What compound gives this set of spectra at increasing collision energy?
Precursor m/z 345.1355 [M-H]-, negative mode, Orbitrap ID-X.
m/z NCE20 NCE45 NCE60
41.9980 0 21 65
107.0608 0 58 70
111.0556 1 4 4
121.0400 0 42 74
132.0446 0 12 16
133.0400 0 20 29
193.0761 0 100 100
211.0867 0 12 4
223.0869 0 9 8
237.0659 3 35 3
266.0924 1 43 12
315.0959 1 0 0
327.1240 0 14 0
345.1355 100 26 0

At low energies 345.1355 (C20H17N4O2-) dominates the spectrum; 193.0761 (C13H9N2-) does so at high energies.
{"formula": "C20H18N4O2", "smiles": "Cc1ccnc(NC(=O)c2cccc(NC(=O)c3cccnc3)c2C)c1"}
